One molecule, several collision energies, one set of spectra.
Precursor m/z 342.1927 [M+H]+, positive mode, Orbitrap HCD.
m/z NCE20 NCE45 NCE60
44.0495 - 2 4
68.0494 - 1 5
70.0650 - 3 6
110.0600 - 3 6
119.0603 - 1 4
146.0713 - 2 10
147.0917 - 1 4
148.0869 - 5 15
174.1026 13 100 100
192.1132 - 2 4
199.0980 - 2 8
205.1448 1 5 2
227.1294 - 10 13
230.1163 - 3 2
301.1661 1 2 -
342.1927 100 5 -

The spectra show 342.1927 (C18H24N5O2+) as the strongest signal at low energy, with 174.1026 (C10H12N3+) taking its place at high energy.
formula	C18H23N5O2
smiles	Cc1noc(C)c1CC(=O)N(C)C1CN(c2cc3c(nn2)CCC3)C1
